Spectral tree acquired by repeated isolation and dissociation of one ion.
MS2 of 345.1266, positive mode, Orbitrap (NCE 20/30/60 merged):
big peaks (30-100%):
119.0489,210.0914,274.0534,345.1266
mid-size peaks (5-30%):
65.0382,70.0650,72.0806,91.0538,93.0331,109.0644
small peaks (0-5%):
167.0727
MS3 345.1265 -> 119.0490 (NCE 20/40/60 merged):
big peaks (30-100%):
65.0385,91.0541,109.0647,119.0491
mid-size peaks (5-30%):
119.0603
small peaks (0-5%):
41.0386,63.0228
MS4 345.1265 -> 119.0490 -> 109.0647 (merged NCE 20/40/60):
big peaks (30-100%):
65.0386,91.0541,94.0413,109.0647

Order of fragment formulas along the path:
C18H21N2O3S+ -(C10H14N2O2S)-> C8H7O+
- Adduct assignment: [M+H]+
- What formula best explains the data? C18H20N2O3S
- Deduced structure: N1(S(=O)(=O)c2ccc(NC(=O)c3cccc(C)c3)cc2)CCCC1
- What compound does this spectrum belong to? 3-methyl-N-[4-(pyrrolidin-1-ylsulfonyl)phenyl]benzamide
